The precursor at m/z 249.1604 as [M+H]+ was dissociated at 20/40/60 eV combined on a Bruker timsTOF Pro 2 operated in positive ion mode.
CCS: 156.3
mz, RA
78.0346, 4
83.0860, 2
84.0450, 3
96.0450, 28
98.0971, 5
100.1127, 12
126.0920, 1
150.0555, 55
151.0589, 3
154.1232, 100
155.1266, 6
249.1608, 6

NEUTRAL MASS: 248.1525
PRECURSOR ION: C14H21N2O2+
FORMULA: C14H20N2O2
RDBE: 6
SMILES: CC1CCCCN1C(=O)CCn1ccccc1=O
NAME: 1-[3-(2-methylpiperidin-1-yl)-3-oxopropyl]-1,2-dihydropyridin-2-one
